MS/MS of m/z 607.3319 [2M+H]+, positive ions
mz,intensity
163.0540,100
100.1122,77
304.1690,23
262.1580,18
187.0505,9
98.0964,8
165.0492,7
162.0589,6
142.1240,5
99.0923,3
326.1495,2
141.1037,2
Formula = C13H25N3O3S
Smiles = C1CN(S(=O)(=O)N2CCCC(C)C2)CCCN1C(C)=O
Name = 1-{4-[(3-methylpiperidin-1-yl)sulfonyl]-1,4-diazepan-1-yl}ethan-1-one
Instrument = Bruker timsTOF Pro 2
Collision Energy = 60 eV
Ccs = 241.4
